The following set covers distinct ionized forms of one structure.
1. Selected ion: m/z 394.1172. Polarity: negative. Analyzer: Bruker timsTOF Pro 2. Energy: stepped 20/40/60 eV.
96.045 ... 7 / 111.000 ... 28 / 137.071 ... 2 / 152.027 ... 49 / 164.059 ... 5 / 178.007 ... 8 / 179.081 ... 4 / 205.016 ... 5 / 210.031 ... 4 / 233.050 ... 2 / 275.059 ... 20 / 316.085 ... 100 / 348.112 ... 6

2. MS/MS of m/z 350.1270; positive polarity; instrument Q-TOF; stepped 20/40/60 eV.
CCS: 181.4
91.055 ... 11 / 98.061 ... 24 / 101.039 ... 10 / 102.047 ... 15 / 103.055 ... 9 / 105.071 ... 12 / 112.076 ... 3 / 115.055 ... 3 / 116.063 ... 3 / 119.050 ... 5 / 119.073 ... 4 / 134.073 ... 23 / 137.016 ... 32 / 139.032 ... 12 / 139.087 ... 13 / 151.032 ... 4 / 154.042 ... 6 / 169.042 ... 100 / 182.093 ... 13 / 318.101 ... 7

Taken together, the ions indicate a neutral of 349.1190 from 394.1172 as [M+HCOO]-, 349.1197 from 350.1270 as [M+H]+.
FORMULA: C17H20ClN3O3
FRAGMENTS: from the [M+H]+ precursor, 182.093 C8H12N3O2+; 169.042 C9H10ClO+; 139.087 C7H11N2O+; 137.016 C8H6Cl+; 102.047 C8H6+
SMILES: COCC(NC(=O)Nc1c(C)noc1C1CC1)c1ccc(Cl)cc1
